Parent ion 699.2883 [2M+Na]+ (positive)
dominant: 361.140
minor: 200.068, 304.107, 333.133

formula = C17H18N6O2
precursor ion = C34H36N12NaO4+
rdbe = 12
smiles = C(=O)(NCc1cccc2c1OCC2)c1nnn(-c2ccn(C)n2)c1C
instrument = Bruker timsTOF Pro 2
collision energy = 20/40/60 eV combined
ccs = 268.6
